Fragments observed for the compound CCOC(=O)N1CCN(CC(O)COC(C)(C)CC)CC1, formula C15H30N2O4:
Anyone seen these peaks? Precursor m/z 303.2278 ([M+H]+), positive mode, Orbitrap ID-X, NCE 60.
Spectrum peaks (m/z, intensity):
strong (>30%): 41.038 43.054 70.065 71.085 113.107 123.091 161.128 171.113
